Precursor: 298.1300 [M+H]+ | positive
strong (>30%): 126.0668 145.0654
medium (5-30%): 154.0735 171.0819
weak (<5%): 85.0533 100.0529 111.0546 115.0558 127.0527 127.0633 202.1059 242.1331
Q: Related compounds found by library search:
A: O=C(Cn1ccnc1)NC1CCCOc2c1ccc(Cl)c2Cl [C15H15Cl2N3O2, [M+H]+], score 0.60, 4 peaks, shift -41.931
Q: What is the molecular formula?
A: C15H15N5O2
Q: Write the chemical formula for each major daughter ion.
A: 171.0819 C12H11O+; 154.0735 C5H8N5O+; 145.0654 C10H9O+; 115.0558 C9H7+; 85.0533 C2H5N4+
Q: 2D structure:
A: O=C(Cn1cnnn1)NCCOc1cccc2ccccc12
Q: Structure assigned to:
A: N-[2-(naphthalen-1-yloxy)ethyl]-2-(1H-1,2,3,4-tetrazol-1-yl)acetamide
Q: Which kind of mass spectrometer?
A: Bruker timsTOF Pro 2
Q: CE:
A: 20 eV
Q: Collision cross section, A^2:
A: 160.0
